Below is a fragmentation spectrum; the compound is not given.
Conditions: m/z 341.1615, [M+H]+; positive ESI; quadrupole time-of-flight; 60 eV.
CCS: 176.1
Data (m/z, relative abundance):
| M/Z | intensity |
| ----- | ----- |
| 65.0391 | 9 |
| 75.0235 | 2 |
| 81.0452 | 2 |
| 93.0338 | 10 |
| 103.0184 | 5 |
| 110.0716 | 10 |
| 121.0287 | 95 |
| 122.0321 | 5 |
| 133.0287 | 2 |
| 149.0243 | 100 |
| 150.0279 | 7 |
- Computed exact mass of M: 340.1535
- Which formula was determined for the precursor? C18H21N4O3+
- Fragment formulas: 149.0243 C8H5O3+, 121.0287 C7H5O2+, 93.0338 C6H5O+
- Interpret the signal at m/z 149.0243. C8H5O3+
- From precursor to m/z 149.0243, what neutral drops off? C10H16N4
- Formula: C18H20N4O3
- DBE: 11
- What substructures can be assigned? carboxylic acid, amide, aniline nitrogen, benzene ring, piperidine
- Inferred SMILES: CN(c1cccnn1)C1CCN(C(=O)c2cccc(C(=O)O)c2)CC1
- What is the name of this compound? 3-{4-[methyl(pyridazin-3-yl)amino]piperidine-1-carbonyl}benzoic acid
